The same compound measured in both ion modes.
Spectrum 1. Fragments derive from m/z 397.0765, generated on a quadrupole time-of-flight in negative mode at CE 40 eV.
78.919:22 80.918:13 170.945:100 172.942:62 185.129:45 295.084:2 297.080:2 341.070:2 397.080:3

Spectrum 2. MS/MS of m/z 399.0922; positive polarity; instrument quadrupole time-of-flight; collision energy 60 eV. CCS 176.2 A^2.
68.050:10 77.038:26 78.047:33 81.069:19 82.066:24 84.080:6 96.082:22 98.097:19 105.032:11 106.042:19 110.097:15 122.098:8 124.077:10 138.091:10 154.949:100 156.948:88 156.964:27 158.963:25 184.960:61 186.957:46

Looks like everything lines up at 398.0838 from 397.0765 as [M-H]-; 398.0849 from 399.0922 as [M+H]+ neutral.
1. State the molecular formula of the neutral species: C17H23BrN2O4
2. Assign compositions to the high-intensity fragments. from the [M+H]+ precursor, 184.960 C7H6BrO+, 156.964 C6H6Br+, 154.949 C6H4Br+, 78.047 C6H6+, 77.038 C6H5+
3. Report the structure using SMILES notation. CN(CC(=O)O)C1CCCN(C(=O)COc2cccc(Br)c2)CC1
4. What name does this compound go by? 2-({1-[2-(3-bromophenoxy)acetyl]azepan-4-yl}(methyl)amino)acetic acid
